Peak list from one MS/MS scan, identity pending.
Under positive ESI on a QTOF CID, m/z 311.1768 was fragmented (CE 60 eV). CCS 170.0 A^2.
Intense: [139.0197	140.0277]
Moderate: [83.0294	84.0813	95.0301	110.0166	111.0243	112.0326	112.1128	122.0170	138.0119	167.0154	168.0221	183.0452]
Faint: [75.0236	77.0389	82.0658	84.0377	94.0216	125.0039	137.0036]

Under [M+H]+, neutral M equals 311.1768 - 1.0073 = 310.1695 Da.
Entry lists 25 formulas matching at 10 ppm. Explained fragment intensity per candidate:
C16H23FN2O3 +0.8 ppm, 100%
C12H22N8S +2.3 ppm, 86%
C13H24F2N2O4 -2.9 ppm, 78%
C11H24ClFN6O +3.6 ppm, 84%
C19H22N2O2 +4.5 ppm, 92%
Only C16H23FN2O3 explains m/z 167.0154, assigning it to C8H4FO3+; C19H22N2O2 does not.
Result: C16H23FN2O3 explains the most MS/MS signal at +0.8 ppm, RDBE 6.
My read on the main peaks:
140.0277 C7H5FO2+, loss of C9H19N2O
139.0197 C7H4FO2+, loss of C9H20N2O
138.0119 C7H3FO2+, loss of C9H21N2O
112.1128 C7H14N+, loss of C9H10FNO3
110.0166 C6H3FO+, loss of C10H21N2O2
Candidate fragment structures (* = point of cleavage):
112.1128 *C1CCN(CC)CC1
Annotated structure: N-(1-ethylpiperidin-4-yl)-6-fluoro-2,3-dimethoxybenzamide (C16H23FN2O3), CCN1CCC(NC(=O)c2c(F)ccc(OC)c2OC)CC1
